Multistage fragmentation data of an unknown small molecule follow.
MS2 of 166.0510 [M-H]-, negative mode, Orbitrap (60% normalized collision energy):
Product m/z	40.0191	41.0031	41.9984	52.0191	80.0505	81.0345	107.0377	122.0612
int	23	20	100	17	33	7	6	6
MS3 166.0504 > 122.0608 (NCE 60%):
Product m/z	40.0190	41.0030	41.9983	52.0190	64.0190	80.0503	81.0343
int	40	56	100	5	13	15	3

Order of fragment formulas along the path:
C8H8NO3- -(CO2)-> C7H8NO-
FORMULA	C8H9NO3
SMILES	Cc1cc(=O)[nH]c(C)c1C(=O)O
